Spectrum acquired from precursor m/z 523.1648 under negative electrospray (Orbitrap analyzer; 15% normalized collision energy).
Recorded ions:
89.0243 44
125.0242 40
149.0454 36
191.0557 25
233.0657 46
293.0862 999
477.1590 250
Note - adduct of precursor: [M+HCOO]-. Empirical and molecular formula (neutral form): C20H30O13. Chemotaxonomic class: Organooxygen compounds / Carbohydrates and carbohydrate conjugates. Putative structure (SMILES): COc1cc(OC2OC(COC3OCC(O)C(O)C3O)C(O)C(O)C2O)cc(OC)c1OC. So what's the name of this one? (2R,3S,4S,5R,6S)-2-[(3,4,5-trihydroxyoxan-2-yl)oxymethyl]-6-(3,4,5-trimethoxyphenoxy)oxane-3,4,5-triol.
